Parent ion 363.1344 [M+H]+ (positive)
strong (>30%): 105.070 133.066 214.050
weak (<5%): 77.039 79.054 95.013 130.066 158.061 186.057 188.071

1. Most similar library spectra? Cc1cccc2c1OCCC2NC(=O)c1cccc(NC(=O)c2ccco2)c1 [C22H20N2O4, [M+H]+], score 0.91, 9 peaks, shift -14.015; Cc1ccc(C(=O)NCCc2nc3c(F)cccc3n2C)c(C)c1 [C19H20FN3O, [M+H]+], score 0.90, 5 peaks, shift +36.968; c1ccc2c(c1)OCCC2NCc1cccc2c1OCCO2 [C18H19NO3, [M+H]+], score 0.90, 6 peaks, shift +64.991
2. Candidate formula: C21H18N2O4
3. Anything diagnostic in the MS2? 77.039 = phenyl
4. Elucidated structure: c1coc(C(=O)Nc2cccc(C(=O)NC3CCOc4ccccc43)c2)c1
5. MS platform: Bruker timsTOF Pro 2
6. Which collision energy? 40 eV
7. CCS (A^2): 203.1
